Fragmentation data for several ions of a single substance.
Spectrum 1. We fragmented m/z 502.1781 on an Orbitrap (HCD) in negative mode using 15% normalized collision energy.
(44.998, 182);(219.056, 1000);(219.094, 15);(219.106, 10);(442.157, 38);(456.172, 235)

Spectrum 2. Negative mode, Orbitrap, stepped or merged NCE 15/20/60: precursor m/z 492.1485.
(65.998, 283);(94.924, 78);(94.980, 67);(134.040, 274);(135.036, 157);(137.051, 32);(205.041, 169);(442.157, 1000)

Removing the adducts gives 457.1799 from 502.1781 as [M+HCOO]-; 457.1791 from 492.1485 as [M+Cl]-.
Formula: C27H24FN3O3
Fragments: from the [M+HCOO]- precursor, 456.172 C27H23FN3O3-; 442.157 C26H21FN3O3-
Smiles: COc1cc(=O)n(-c2ccc(F)cc2)nc1C(=O)NCCC(c1ccccc1)c1ccccc1
